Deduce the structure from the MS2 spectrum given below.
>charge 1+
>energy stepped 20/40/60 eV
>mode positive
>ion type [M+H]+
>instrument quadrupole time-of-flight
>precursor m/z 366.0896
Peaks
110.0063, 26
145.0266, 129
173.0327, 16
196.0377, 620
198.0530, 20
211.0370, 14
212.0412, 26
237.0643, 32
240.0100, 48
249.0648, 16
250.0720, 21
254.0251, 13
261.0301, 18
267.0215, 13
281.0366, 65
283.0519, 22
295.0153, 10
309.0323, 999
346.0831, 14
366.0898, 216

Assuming [M+H]+, subtracting the adduct gives 366.0896 - 1.0073 = 365.0823 Da for the neutral.
Of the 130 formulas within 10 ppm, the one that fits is C17H14F3N3OS (+3.7 ppm, RDBE 11).
Top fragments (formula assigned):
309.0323 C14H8F3N2OS+, loss of C3H7N
281.0366 C13H8F3N2S+, loss of C4H7NO
145.0266 C7H4F3+, loss of C10H11N3OS
ID: Cc1nn(-c2cccc(C(F)(F)F)c2)c2sc(C(=O)NC3CC3)cc12  FORMULA: C17H14F3N3OS
